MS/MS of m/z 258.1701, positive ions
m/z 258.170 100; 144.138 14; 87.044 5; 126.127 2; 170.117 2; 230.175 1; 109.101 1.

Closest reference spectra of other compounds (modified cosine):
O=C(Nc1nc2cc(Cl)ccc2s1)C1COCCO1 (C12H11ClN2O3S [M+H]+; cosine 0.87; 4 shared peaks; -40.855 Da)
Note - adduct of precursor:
[M+H]+
Which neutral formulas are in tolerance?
C13H23NO4 (+0.4 ppm), C14H19N5 (-4.8 ppm)
What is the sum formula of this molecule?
C13H23NO4
Candidate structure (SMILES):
CCC1(CO)CCN(C(=O)C2COCCO2)CC1
Instrument:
Orbitrap ID-X
Energy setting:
NCE 20%
